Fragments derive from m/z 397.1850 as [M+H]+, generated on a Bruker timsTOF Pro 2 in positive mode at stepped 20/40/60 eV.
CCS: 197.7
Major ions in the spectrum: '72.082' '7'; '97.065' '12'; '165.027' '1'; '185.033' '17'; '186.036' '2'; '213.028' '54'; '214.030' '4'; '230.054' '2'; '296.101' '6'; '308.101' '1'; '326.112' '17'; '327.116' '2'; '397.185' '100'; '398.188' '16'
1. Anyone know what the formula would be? C19H23F3N4O2
2. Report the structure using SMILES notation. C(=O)(NCC1(N2CCCC2)CCOCC1)c1ccc2nc(C(F)(F)F)cn2c1
